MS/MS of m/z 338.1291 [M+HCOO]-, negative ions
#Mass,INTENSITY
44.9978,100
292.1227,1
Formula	C13H19N5OS
Groups	urea, pyrazole, thiazole
Smiles	Cc1ncc(CNC(=O)NC(C)c2cnn(C)c2C)s1
Instrument	Orbitrap ID-X
Collision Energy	stepped or merged NCE 15/20/60
